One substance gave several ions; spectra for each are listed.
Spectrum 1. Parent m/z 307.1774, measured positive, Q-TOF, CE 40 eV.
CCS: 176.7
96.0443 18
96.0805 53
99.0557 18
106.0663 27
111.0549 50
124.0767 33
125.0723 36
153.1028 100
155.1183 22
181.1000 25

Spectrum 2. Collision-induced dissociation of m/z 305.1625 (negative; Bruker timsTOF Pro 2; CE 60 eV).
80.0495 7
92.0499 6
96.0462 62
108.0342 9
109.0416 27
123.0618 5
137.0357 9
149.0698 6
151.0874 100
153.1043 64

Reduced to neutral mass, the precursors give 306.1701 from 307.1774 as [M+H]+; 306.1698 from 305.1625 as [M-H]-.
Formula: C15H22N4O3
Fragments: from the [M-H]- precursor, 153.1043 C8H13N2O-, 151.0874 C8H11N2O-, 137.0357 C6H5N2O2-, 109.0416 C5H5N2O-, 96.0462 C5H6NO-
Smiles: CCc1onc(C)c1NC(=O)N1CCCC2C(=O)N(C)CC21
